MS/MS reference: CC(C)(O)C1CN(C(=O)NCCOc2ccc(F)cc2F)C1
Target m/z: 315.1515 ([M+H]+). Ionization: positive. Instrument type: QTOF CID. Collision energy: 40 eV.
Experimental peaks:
+++ [over 30%]: 99.056 [C4H7N2O+]
++ [5 to 30%]: 69.070 [C5H9+],77.040,79.054 [C6H7+],81.058 [C5H7N+],81.070 [C6H9+],87.055 [C3H7N2O+],95.049 [C6H7O+],96.081 [C6H10N+],98.097 [C6H12N+],109.044 [C7H6F+],112.077 [C6H10NO+],113.059 [C6H9O2+],124.077,157.047 [C8H7F2O+],186.073
+ [up to 5%]: 82.066 [C5H8N+],127.035 [C7H5F2+],129.017,137.041
